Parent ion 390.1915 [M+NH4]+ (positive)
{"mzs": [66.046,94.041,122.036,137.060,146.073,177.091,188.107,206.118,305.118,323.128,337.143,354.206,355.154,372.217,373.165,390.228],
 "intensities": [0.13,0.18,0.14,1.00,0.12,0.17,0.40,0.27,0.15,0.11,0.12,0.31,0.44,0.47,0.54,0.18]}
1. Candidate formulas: C21H24O6 (+1.0 ppm), C14H22ClFN8O (-3.3 ppm), C16H25ClN4O4 (+3.3 ppm); 41 CHNOPSFCl formulas within 5 ppm
2. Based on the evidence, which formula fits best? C21H24O6
3. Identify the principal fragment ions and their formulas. 373.165 C21H25O6+, 355.154 C21H23O5+, 305.118 C20H17O3+, 177.091 C11H13O2+, 137.060 C8H9O2+, 122.036 C7H6O2+, 94.041 C6H6O+, 66.046 C5H6+
4. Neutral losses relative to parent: H3N (ammonia from the adduct) to 373.165
5. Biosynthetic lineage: Shikimates and Phenylpropanoids; Lignans; Dibenzylbutyrolactone lignans
6. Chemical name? Arctigenin
7. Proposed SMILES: COc1cc(CC2C(=O)OCC2Cc2ccc(OC)c(OC)c2)ccc1O
8. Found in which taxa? Arctium lappa, Forsythia viridissima, Torreya nucifera, Saussurea salicifolia, among others
9. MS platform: Orbitrap ID-X, MSn scans merged into one pseudo-MS2
10. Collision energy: merged NCE 15/20/40/60
